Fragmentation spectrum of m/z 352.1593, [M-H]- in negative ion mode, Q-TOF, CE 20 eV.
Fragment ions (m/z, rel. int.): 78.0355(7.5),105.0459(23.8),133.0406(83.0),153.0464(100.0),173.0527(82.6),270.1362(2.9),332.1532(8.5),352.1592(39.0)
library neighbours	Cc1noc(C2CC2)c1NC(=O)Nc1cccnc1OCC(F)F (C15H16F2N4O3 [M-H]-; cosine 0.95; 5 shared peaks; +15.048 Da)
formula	C16H21F2N5O2
fragments	173.0527 C7H7F2N2O-, 153.0464 C7H6FN2O-, 133.0406 C7H5N2O-
smiles	Cc1nn(C)c(C)c1CCNC(=O)Nc1cccnc1OCC(F)F
